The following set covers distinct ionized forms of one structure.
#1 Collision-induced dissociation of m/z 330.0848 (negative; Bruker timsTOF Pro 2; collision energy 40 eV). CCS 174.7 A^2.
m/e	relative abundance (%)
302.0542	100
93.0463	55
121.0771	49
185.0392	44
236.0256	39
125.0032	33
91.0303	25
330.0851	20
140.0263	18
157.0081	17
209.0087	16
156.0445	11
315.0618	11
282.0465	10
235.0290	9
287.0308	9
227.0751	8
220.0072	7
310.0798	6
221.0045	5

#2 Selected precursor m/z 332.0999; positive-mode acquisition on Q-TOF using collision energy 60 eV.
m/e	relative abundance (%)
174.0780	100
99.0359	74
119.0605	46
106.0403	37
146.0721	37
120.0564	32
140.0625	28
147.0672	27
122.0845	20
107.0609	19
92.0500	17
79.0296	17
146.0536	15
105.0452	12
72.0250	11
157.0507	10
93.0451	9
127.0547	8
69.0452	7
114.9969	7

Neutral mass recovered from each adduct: 331.0921 from 330.0848 as [M-H]-, 331.0926 from 332.0999 as [M+H]+.
Based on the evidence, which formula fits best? C12H15F2N5O2S. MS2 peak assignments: from the [M+H]+ precursor, 119.0605 C7H7N2+; 107.0609 C6H7N2+; 106.0403 C5H4N3+; 99.0359 C4H4FN2+; 92.0500 C6H6N+. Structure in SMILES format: Cn1cc(NS(=O)(=O)c2cnn(C3CCC3)c2)c(C(F)F)n1.
